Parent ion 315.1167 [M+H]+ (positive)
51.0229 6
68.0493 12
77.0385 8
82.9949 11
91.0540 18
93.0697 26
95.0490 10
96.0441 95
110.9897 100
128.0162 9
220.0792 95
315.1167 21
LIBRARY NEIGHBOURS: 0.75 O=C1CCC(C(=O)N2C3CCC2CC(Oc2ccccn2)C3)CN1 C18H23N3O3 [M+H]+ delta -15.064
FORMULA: C17H18N2O2S
PRECURSOR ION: C17H19N2O2S+
FRAGMENTS: 220.0792 C12H14NOS+; 110.9897 C5H3OS+; 96.0441 C5H6NO+; 93.0697 C7H9+; 91.0540 C7H7+
GROUPS: amide; pyridine; piperidine; pyrrolidine; thiophene
SMILES: C1CC2CC(Oc3cccnc3)CC1N2C(=O)c1ccsc1
INSTRUMENT: Orbitrap ID-X, MSn scans merged into one pseudo-MS2
COLLISION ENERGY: merged NCE 20/30/40/60
